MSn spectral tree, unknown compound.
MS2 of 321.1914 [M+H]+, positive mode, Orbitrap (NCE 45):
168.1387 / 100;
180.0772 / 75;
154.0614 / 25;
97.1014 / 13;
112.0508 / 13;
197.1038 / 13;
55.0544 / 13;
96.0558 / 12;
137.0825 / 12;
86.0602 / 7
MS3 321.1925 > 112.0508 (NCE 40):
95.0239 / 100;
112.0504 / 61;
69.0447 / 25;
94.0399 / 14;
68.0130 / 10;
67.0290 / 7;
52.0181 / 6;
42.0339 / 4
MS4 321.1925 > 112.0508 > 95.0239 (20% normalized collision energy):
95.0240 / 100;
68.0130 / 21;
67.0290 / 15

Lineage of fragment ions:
C16H25N4O3+ -(C12H19NO2)-> C4H6N3O+ -(H3N)-> C4H3N2O+
{"formula": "C16H24N4O3", "smiles": "COC(=O)c1nccc(NCCNC(=O)CC2CCCCC2)n1"}
